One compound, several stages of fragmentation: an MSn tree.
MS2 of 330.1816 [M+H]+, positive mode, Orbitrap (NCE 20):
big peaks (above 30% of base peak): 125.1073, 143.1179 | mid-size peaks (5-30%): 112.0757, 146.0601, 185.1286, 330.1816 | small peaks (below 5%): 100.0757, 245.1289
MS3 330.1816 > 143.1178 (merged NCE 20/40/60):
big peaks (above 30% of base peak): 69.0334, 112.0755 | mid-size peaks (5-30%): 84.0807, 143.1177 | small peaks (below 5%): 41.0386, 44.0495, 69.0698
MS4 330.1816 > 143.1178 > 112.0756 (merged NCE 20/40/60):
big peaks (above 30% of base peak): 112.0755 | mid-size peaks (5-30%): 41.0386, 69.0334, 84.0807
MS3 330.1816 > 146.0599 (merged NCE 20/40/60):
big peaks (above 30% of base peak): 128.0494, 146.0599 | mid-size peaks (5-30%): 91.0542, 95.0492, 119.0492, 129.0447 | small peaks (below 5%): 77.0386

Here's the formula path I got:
C18H24N3O3+ -(C11H9NO2)-> C7H15N2O+ -(CH5N)-> C6H10NO+
C18H24N3O3+ -(C9H16N2O2)-> C9H8NO+
Q: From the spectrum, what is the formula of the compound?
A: C18H23N3O3
Q: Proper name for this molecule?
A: N-methyl-2-(2-oxo-1,2,3,4-tetrahydroquinolin-4-yl)-N-[2-(2-oxopyrrolidin-1-yl)ethyl]acetamide
Q: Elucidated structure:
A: CN(CCN1CCCC1=O)C(=O)CC1CC(=O)Nc2ccccc21
